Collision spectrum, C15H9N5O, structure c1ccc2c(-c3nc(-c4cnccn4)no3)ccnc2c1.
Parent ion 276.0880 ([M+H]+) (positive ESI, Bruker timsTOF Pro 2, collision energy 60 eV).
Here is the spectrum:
75.024 <3%>
76.031 <2%>
78.047 <6%>
101.039 <11%>
102.047 <36%>
128.050 <24%> "C9H6N+"
129.058 <100%> "C9H7N+"
